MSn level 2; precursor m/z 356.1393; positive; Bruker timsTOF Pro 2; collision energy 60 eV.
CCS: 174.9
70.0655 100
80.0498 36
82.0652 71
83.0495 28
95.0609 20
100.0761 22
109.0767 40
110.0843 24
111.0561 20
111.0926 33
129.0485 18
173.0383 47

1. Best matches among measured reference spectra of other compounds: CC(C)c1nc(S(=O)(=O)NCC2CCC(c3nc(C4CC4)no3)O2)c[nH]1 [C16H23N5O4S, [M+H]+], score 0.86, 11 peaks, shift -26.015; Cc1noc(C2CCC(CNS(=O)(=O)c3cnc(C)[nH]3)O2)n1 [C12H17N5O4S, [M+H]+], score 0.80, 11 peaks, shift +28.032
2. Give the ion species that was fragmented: [M+H]+
3. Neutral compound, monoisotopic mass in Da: 355.1314
4. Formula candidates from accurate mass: C14H21N5O4S (+1.7 ppm), C15H17N9S (-2.1 ppm), C14H24ClF2N3OS (+6.6 ppm), C8H21ClF3N7O3 (-7.4 ppm); 73 CHNOPSFCl formulas within 10 ppm
5. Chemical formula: C14H21N5O4S
6. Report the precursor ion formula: C14H22N5O4S+
7. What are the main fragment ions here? 111.0926 C6H11N2+; 109.0767 C6H9N2+; 82.0652 C5H8N+; 80.0498 C5H6N+; 70.0655 C4H8N+
8. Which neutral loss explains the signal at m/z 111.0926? C8H11N3O4S
9. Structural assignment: Cc1noc(C2CCC(CNS(=O)(=O)c3c[nH]c(C(C)C)n3)O2)n1
